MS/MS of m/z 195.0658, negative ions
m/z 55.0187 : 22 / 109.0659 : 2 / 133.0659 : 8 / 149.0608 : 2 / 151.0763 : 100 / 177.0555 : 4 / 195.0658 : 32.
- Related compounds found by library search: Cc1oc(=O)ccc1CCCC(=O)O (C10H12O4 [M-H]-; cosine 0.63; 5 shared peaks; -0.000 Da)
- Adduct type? [M-H]-
- Neutral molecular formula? C10H12O4
- Give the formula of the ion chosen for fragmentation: C10H11O4-
- Which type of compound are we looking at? Benzene and substituted derivatives / Benzoic acids and derivatives
- NP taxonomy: Shikimates and Phenylpropanoids; Phenolic acids (C6-C1); Simple phenolic acids
- Predicted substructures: carboxylic acid, phenol, benzene ring
- Record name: 2,4-dihydroxy-3,5,6-trimethylbenzoic acid
- 2D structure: Cc1c(C)c(C(=O)O)c(O)c(C)c1O
- Detected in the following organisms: Umbelopsis ramanniana, Aspergillus nidulans
- MS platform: Orbitrap ID-X, MSn scans merged into one pseudo-MS2
- Collision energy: stepped or merged NCE 20/30/40/60
